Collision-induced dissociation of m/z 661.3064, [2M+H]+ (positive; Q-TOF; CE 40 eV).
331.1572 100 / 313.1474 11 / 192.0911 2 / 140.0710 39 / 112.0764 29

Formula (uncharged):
C17H19FN4O2
Write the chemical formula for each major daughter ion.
140.0710 C7H10NO2+, 112.0764 C6H10NO+
Note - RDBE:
10
Notes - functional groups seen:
amide, benzene ring, pyrrolidine, pyrazole, aryl fluoride
2D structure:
N(C(=O)C1CCCN1C(C)=O)c1cc(C)n(-c2cccc(F)c2)n1
